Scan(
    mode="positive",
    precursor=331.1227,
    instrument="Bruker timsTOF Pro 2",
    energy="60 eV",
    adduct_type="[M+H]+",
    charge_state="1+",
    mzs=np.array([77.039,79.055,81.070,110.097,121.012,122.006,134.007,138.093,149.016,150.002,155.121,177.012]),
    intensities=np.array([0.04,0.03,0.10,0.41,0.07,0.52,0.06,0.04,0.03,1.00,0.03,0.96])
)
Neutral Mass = 330.1150
Formula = C16H18N4O2S
Smiles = C12CCCC1(C(N)=O)CN(C(=O)c1c[nH]nc1-c1ccsc1)C2
Name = rac-(3aR,6aR)-2-[3-(thiophen-3-yl)-1H-pyrazole-4-carbonyl]-octahydrocyclopenta[c]pyrrole-3a-carboxamide
